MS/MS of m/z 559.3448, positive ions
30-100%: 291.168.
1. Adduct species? [2M+Na]+
2. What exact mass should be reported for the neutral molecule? 268.1787
3. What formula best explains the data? C14H24N2O3
4. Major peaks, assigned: 291.168 C14H24N2NaO3+
5. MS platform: Bruker timsTOF Pro 2
6. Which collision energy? stepped 20/40/60 eV
7. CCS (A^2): 236.5
